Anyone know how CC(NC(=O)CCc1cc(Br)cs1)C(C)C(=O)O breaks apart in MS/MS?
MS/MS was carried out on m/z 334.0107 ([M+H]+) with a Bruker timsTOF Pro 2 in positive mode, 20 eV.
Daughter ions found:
83.049 100 C5H7O+
100.075 32 C5H10NO+
118.085 16 C5H12NO2+
174.919 3 C5H4BrS+
259.975 55
260.974 3
290.001 3
316.000 90 C12H15BrNO2S+
334.016 6
Ion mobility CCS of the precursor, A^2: 161.7
